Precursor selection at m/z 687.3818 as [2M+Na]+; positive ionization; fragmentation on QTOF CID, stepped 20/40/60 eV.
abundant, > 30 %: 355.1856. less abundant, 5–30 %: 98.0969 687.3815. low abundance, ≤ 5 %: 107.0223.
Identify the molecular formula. C16H24N6O2. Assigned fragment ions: 355.1856 C16H24N6NaO2+; 98.0969 C6H12N+. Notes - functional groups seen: urea, pyrazole. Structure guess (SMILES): CCCn1cc(NC(=O)N2CCCCCC2c2noc(C)n2)cn1. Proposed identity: 2-(5-methyl-1,2,4-oxadiazol-3-yl)-N-(1-propyl-1H-pyrazol-4-yl)azepane-1-carboxamide.
